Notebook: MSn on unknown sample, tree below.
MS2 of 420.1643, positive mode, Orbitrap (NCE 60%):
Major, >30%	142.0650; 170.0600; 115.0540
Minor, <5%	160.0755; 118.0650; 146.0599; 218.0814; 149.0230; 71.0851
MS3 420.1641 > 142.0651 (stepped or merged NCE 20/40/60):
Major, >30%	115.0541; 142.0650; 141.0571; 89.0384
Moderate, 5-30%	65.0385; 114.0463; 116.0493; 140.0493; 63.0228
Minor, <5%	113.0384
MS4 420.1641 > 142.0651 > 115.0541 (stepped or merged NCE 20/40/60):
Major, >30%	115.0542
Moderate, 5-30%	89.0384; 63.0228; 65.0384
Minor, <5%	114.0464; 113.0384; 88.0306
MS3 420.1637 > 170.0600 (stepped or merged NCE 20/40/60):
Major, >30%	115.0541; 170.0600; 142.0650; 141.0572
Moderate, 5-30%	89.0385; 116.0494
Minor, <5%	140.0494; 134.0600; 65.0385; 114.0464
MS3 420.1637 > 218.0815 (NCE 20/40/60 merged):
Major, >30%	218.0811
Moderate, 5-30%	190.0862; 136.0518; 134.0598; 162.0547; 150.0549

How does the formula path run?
C20H21F3N5O2+ -(C10H13F3N4O2)-> C10H8N+ -(CHN)-> C9H7+
C20H21F3N5O2+ -(C9H13F3N4O)-> C11H8NO+
Adduct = [M+H]+
Formula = C20H20F3N5O2
Smiles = Cn1c(C(F)(F)F)nn(C2CCN(C(=O)c3ccc(-n4cccc4)cc3)CC2)c1=O
